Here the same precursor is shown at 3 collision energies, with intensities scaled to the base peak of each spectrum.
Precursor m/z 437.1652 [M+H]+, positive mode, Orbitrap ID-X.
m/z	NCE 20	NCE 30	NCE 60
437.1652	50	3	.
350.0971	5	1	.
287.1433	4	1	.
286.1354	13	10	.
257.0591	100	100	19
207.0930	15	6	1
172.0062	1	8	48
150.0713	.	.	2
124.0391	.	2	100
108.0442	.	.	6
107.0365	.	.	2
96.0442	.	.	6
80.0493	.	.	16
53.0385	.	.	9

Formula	C20H25FN4O4S
Name	4-({5-[4-(4-FLUOROPHENYL)PIPERAZINE-1-CARBONYL]-1-METHYL-1H-PYRROL-3-YL}SULFONYL)MORPHOLINE
Smiles	c1(C(=O)N2CCN(c3ccc(F)cc3)CC2)cc(S(=O)(=O)N2CCOCC2)cn1C
